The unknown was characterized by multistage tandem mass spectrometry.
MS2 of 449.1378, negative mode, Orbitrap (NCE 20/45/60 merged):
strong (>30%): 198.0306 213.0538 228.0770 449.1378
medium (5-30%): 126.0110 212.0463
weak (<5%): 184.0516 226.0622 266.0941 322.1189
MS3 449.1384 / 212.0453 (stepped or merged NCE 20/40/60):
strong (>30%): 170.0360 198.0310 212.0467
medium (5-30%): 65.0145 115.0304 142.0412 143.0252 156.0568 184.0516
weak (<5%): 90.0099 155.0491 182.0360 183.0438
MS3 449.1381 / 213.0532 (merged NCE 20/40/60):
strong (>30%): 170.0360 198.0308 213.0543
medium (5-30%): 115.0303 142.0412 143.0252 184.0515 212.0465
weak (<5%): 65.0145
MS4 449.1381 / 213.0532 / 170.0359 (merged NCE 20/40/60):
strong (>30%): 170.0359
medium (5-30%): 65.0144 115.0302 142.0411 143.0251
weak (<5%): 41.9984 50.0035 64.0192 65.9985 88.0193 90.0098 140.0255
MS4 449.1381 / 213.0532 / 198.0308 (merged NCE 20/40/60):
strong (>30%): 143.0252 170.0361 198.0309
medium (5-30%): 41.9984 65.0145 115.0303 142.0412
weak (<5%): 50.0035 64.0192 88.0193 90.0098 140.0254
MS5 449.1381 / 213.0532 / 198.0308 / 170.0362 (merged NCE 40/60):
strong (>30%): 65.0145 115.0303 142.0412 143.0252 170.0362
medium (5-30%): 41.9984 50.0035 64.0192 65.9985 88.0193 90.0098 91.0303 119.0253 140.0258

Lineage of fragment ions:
C24H22ClN4O3-, minus C13H16ClNO gives C11H6N3O2-
adduct	[M-H]-
formula	C24H23ClN4O3
name	N-(3-CHLOROPHENYL)-1-(3-CYANO-6,7-DIMETHOXYQUINOLIN-4-YL)PIPERIDINE-4-CARBOXAMIDE
smiles	COc1cc2ncc(C#N)c(N3CCC(C(=O)Nc4cccc(Cl)c4)CC3)c2cc1OC
